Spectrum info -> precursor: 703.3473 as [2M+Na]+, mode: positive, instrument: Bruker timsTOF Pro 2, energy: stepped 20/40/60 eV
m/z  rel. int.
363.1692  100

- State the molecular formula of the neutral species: C20H24N2O3
